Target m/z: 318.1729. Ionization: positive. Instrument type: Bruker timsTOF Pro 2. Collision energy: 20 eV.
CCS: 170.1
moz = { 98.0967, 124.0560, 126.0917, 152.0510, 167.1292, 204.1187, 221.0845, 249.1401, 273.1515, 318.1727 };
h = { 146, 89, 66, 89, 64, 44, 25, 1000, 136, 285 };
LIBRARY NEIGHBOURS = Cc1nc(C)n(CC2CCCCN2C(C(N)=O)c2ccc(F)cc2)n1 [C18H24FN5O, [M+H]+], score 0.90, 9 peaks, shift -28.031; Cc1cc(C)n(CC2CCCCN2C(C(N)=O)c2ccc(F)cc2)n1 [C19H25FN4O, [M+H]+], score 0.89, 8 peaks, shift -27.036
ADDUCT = [M+H]+
FORMULA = C16H20FN5O
NEUTRAL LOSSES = CH3NO (formamide (or NH3 + CO)) to 273.1515
RDBE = 9
SMILES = NC(=O)C(c1ccc(F)cc1)N1CCCCC1Cn1cncn1
NAME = 2-(4-fluorophenyl)-2-{2-[(1H-1,2,4-triazol-1-yl)methyl]piperidin-1-yl}acetamide
